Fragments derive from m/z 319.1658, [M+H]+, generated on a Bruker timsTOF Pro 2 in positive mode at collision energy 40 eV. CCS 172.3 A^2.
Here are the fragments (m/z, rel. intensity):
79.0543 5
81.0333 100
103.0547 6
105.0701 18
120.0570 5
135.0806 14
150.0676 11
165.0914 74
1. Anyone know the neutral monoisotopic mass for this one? 318.1580
2. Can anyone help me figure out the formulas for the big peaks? 165.0914 C10H13O2+, 150.0676 C9H10O2+, 135.0806 C9H11O+, 105.0701 C8H9+, 81.0333 C5H5O+
3. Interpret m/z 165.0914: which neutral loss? C7H10N2O2
4. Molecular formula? C17H22N2O4
5. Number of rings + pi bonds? 8
6. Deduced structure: COc1ccc(CCNC(=O)N(C)Cc2ccco2)c(OC)c1
